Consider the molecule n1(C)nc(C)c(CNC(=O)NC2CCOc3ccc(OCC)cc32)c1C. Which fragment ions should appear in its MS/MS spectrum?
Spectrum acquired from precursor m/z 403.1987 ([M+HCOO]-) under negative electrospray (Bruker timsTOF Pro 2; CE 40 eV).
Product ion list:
- abundant: 163.064
- less abundant: 134.025, 135.031, 192.103
Collision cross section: 205.9
